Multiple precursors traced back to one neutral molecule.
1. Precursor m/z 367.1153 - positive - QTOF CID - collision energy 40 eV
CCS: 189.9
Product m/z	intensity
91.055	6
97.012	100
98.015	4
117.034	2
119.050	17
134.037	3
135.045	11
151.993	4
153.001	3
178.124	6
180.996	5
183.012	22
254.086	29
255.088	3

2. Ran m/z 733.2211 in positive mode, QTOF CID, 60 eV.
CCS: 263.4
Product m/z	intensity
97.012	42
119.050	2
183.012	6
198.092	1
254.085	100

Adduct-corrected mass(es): 366.1080 from 367.1153 as [M+H]+, 366.1069 from 733.2211 as [2M+H]+.
State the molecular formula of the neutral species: C17H22N2O3S2
Exercise: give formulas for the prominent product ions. from the [2M+H]+ precursor, 254.085 C12H16NO3S+, 183.012 C8H7O3S+, 97.012 C5H5S+
Output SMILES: CCN(CC)S(=O)(=O)c1cc(C(=O)NCc2cccs2)ccc1C
Identify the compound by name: 3-(diethylsulfamoyl)-4-methyl-N-[(thiophen-2-yl)methyl]benzamide
